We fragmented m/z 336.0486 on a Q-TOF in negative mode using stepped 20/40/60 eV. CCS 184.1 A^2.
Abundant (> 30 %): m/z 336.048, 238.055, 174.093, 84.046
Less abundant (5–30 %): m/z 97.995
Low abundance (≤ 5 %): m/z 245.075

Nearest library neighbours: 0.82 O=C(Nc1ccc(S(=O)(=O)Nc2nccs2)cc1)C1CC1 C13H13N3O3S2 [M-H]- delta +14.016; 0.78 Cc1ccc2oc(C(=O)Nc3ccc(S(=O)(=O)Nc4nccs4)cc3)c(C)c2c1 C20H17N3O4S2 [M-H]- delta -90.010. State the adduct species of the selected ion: [M-H]-. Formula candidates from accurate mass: C14H15N3O3S2 (+1.2 ppm), C8H21Cl2N5OS2 (-1.7 ppm), C17H11F4NS (+3.1 ppm), C17H8F5NO (+9.7 ppm); 96 CHNOPSFCl formulas within 10 ppm. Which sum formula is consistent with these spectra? C14H15N3O3S2. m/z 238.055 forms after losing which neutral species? C3H2N2S. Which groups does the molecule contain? amide; sulfonamide; benzene ring; thiazole. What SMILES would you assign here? O=C(NCc1ccc(S(=O)(=O)Nc2nccs2)cc1)C1CC1. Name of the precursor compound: N-({4-[(1,3-thiazol-2-yl)sulfamoyl]phenyl}methyl)cyclopropanecarboxamide.
